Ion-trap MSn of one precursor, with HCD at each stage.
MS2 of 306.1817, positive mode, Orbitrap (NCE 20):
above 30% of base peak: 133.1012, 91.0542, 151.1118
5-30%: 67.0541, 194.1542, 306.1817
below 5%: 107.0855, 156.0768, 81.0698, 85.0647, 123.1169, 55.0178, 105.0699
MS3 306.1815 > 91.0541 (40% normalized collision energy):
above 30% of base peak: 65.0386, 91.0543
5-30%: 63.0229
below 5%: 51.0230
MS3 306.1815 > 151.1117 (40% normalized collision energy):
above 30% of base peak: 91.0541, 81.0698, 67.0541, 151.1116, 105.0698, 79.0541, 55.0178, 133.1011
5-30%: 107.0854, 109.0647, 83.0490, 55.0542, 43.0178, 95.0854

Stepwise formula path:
C16H24N3O3+ -(C9H17N3O3)-> C7H7+
C16H24N3O3+ -(C6H9N3O2)-> C10H15O+
Selected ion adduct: [M+H]+
Give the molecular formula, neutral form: C16H23N3O3
Structure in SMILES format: C1(C2CC2C(=O)NCCn2ccc(=O)[nH]c2=O)CCCCC1
